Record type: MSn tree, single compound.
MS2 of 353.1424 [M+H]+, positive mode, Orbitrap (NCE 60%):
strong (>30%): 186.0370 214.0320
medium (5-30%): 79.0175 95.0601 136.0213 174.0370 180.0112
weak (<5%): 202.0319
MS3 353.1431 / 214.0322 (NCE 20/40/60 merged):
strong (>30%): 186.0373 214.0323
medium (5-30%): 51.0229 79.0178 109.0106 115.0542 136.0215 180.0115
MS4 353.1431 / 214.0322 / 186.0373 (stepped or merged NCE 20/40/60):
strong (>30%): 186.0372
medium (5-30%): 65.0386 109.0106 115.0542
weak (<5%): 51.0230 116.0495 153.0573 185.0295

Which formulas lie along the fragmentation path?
C19H21N4OS+, minus C7H13N3 gives C12H8NOS+, minus CO gives C11H8NS+
- Determine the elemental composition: C19H20N4OS
- Please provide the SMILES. Cc1[nH]ncc1CCCNCc1ccc(-c2nc3ccccc3s2)o1
